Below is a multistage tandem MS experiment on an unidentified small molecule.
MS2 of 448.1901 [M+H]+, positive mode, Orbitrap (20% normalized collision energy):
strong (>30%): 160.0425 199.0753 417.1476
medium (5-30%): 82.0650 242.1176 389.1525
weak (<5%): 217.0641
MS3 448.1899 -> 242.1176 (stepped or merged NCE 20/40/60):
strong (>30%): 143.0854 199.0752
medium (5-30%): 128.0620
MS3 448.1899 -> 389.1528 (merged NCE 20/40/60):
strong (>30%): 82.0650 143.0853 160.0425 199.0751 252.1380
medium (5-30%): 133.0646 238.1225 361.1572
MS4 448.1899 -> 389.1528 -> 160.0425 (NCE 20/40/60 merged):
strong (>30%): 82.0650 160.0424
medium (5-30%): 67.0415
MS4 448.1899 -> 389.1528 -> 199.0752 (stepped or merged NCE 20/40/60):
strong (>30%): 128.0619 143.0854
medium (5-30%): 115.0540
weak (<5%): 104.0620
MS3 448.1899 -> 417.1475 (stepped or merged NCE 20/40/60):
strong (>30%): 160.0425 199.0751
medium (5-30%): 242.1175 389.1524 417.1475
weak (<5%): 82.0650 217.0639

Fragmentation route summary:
C22H30N3O5S+ -(C7H14N2O3S)-> C15H16NO2+
C22H30N3O5S+ -(C2H5NO)-> C20H25N2O4S+ -(C14H15NO2)-> C6H10NO2S+
C22H30N3O5S+ -(C2H5NO)-> C20H25N2O4S+ -(C7H14N2O2S)-> C13H11O2+
C22H30N3O5S+ -(CH5N)-> C21H25N2O5S+
1. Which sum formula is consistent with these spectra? C22H29N3O5S
2. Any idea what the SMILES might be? CCc1ccc(-c2ccc(C(=O)N(CC(=O)NC)CC3CCN(S(C)(=O)=O)C3)o2)cc1
